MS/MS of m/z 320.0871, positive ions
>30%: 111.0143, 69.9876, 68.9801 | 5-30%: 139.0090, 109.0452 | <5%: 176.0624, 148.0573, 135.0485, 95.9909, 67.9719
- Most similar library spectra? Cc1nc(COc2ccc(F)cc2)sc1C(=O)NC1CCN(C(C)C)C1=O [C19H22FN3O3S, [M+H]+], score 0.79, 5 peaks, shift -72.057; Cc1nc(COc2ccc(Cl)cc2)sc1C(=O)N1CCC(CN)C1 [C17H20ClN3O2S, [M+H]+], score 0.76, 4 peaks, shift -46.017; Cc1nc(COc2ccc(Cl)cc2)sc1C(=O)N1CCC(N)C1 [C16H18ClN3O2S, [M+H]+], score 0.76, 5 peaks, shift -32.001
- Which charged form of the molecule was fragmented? [M+H]+
- Top-ranked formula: C15H14FN3O2S
- Which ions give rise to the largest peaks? 111.0143 C5H5NS+, 109.0452 C7H6F+
- Which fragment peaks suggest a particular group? 109.0452 = fluorobenzyl
- Degrees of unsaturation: 10
- Give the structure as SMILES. COCc1nc(C)c(-c2nc(-c3ccc(F)c(C)c3)no2)s1
- Instrument: Bruker timsTOF Pro 2
- Collision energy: 60 eV
- Collision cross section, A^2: 178.8
